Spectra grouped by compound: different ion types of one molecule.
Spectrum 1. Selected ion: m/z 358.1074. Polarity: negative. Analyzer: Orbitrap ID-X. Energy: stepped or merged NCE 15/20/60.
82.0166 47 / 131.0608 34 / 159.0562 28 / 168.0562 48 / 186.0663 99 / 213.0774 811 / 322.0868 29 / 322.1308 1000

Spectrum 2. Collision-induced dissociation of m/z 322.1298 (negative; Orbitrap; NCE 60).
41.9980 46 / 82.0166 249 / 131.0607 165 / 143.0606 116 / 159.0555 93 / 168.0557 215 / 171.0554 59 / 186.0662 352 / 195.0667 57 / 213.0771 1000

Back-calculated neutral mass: 323.1380 from 358.1074 as [M+Cl]-; 323.1371 from 322.1298 as [M-H]-.
Question: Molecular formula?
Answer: C17H17N5O2
Question: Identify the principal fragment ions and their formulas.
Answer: from the [M-H]- precursor, 213.0771 C11H9N4O-, 186.0662 C10H8N3O-, 168.0557 C10H6N3-, 143.0606 C9H7N2-, 131.0607 C8H7N2-
Question: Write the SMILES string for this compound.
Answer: Cc1noc(C)c1CN1CC(O)=C(c2nc3ccccc3[nH]2)C1=N
